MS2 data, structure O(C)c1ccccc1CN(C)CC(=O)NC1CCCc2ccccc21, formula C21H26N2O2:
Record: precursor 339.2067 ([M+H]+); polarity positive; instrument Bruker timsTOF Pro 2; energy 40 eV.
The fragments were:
65.0390	22	C5H5+
77.0387	22	C6H5+
91.0544	999	C7H7+
93.0701	175	C7H9+
121.0653	991	C8H9O+
131.0860	134	C10H11+
Ion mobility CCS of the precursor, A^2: 185.9
